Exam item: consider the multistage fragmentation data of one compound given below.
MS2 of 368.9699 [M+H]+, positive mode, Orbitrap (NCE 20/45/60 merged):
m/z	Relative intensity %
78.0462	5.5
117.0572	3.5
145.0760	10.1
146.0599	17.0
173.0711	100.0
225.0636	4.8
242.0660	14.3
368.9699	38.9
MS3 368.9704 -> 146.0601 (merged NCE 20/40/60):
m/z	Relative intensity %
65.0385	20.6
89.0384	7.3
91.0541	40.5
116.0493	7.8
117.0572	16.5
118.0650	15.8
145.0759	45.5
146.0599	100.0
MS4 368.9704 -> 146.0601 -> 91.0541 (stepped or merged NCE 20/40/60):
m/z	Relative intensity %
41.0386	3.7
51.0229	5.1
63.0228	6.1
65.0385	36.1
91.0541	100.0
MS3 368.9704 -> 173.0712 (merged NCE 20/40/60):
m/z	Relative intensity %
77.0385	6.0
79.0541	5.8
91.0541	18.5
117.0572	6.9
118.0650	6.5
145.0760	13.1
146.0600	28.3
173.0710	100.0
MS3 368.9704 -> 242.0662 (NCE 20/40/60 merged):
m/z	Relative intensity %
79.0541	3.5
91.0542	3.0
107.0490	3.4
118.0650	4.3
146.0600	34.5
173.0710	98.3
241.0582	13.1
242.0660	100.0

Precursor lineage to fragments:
C11H9F3IN2O+ -(CF3I)-> C10H9N2O+
C11H9F3IN2O+ -(I)-> C11H9F3N2O+
Q: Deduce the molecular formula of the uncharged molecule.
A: C11H8F3IN2O
Q: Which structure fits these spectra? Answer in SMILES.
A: Cc1cc(I)ccc1-n1[nH]c(C(F)(F)F)cc1=O
